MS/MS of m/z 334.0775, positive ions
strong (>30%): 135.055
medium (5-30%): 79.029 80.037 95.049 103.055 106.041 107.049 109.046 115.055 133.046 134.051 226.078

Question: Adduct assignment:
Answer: [M+H]+
Question: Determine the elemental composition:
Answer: C14H12FN5O2S
Question: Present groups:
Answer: sulfonamide; benzene ring; pyrimidine; aryl fluoride
Question: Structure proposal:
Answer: O=S(=O)(Nc1nc2ncccn2n1)c1ccc(C2CC2)cc1F
Question: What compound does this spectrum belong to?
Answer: 4-cyclopropyl-2-fluoro-N-{[1,2,4]triazolo[1,5-a]pyrimidin-2-yl}benzene-1-sulfonamide
Question: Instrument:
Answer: Bruker timsTOF Pro 2
Question: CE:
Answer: 60 eV
Question: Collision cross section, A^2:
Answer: 173.7
